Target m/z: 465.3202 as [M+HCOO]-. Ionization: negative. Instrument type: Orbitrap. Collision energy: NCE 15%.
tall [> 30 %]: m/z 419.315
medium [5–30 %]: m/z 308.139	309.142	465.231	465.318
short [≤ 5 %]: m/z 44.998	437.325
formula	C26H44O4
groups	carboxylic acid; alcohol; steroid-type tetracycle
smiles	CCC1C(O)C2C3CCC(C(C)CCC(=O)O)C3(C)CCC2C2(C)CCC(O)CC12
name	Obeticholic acid
